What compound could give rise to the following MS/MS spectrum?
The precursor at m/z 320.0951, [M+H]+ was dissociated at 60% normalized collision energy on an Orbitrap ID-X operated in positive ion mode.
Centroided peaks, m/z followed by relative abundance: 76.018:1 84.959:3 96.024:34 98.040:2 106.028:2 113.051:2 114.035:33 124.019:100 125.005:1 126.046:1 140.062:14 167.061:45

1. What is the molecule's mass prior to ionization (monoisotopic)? 319.0881
2. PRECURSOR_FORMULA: C14H12F2N5O2+
3. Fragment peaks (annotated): 167.061 C8H8FN2O+, 140.062 C6H7FN3+, 124.019 C6H3FNO+, 96.024 C5H3FN+
4. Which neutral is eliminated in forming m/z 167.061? C6H4FN3O
5. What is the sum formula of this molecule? C14H11F2N5O2
6. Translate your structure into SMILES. O=C(c1cncc(F)c1)N1CCN(c2ncc(F)cn2)C(=O)C1
